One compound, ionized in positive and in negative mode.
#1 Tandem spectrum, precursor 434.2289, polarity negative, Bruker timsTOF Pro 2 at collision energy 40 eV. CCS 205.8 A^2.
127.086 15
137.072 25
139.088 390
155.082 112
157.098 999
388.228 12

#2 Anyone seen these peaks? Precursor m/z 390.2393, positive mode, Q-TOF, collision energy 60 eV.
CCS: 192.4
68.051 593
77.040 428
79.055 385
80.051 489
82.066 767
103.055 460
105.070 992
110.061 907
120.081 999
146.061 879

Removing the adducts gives 389.2307 from 434.2289 as [M+HCOO]-; 389.2320 from 390.2393 as [M+H]+.
1. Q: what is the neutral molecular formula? C21H31N3O4
2. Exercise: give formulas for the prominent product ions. from the [M+HCOO]- precursor, 157.098 C7H13N2O2-; 155.082 C7H11N2O2-; 139.088 C7H11N2O-
3. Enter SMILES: CNC(=O)CC1CN(C(=O)NCc2cccc(COC3CCCC3)c2)CC1O
